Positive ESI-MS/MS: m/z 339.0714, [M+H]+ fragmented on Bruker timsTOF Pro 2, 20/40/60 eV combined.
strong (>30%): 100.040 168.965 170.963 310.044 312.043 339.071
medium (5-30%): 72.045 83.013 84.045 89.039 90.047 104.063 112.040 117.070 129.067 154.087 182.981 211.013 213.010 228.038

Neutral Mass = 338.0630
Precursor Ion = C15H20BrN2O2+
Fragments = 310.044 C14H17BrNO2+, 129.067 C5H9N2O2+, 112.040 C5H6NO2+, 100.040 C4H6NO2+, 84.045 C4H6NO+
Formula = C15H19BrN2O2
Rdbe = 7
Groups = amide, lactam, benzene ring, aryl bromide
Smiles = CC(C)(CNC(=O)C1CNC(=O)C1)c1cccc(Br)c1
